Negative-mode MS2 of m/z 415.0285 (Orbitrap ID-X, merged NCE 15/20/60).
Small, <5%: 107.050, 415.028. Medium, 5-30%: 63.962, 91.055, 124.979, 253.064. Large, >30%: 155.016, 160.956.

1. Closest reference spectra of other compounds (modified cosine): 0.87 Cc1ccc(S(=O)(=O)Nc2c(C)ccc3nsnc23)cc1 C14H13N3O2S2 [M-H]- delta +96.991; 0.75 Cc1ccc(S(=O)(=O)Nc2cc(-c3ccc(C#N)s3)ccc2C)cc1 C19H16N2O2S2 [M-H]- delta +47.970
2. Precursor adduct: [M-H]-
3. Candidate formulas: C10H17ClF3N2O8P (-1.3 ppm), C17H18Cl2N2O4S (-1.6 ppm), C21H9ClF4N2O (+4.4 ppm); 158 CHNOPSFCl formulas within 5 ppm
4. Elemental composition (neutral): C17H18Cl2N2O4S
5. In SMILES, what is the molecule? Cc1ccc(S(=O)(=O)NNC(=O)CCCOc2ccc(Cl)cc2Cl)cc1
